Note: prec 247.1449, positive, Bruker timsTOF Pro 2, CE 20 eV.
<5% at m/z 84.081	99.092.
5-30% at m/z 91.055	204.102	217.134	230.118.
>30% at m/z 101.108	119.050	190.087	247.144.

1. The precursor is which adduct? [M+H]+
2. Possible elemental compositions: C7H18N8S (+0.4 ppm), C14H18N2O2 (+3.2 ppm), C13H23ClO2 (-4.2 ppm), C7H15FN8O (+9.5 ppm); 8 CHNOPSFCl formulas within 10 ppm
3. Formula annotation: C14H18N2O2
4. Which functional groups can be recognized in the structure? amide, secondary amine, benzene ring, piperazine
5. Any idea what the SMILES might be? CC1CNCCN1C(=O)C1COc2ccccc21
6. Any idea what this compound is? 1-(2,3-dihydro-1-benzofuran-3-carbonyl)-2-methylpiperazine
